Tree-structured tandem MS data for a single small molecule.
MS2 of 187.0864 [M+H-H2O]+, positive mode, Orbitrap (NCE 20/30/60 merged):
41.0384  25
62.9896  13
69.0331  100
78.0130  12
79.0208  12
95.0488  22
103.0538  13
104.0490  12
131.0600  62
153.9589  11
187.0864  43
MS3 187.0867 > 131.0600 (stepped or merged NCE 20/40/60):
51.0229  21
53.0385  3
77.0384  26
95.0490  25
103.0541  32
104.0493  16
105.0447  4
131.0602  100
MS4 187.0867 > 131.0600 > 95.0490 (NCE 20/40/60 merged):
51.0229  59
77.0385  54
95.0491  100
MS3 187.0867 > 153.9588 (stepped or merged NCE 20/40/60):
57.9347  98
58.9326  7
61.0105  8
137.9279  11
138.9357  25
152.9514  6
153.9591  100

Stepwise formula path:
C11H11N2O+ -(C3H4O)-> C8H7N2+
FORMULA: C11H12N2O2
SMILES: c1nn(CC(C)C(=O)O)c2ccccc12
